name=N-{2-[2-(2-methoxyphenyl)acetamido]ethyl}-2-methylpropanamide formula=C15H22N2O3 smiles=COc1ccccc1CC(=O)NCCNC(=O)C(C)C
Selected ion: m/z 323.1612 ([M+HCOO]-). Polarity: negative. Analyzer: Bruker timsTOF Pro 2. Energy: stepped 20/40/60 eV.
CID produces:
	106.042 / 31
	129.103 / 17
	155.083 / 13
	245.130 / 25
	277.155 / 100
Collision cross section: 178.8
